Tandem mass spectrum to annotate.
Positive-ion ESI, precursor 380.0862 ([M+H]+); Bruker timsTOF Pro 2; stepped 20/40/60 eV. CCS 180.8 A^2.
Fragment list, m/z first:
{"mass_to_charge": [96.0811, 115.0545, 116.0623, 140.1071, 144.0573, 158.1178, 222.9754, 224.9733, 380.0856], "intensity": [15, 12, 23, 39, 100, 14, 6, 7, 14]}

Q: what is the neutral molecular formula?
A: C18H22BrNO3
Q: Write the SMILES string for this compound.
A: O=C(O)CCC1CCCN(C(=O)C2CC2c2ccc(Br)cc2)C1
Q: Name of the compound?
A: 3-{1-[2-(4-bromophenyl)cyclopropanecarbonyl]piperidin-3-yl}propanoic acid
